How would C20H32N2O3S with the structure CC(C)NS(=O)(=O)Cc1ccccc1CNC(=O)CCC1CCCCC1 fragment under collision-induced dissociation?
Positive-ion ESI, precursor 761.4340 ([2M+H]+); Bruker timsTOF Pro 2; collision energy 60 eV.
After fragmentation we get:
93.070 2
105.071 5
118.066 2
120.081 100
121.102 13
162.128 3
184.043 13
243.117 12
258.186 81
317.259 4
Collision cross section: 288.0
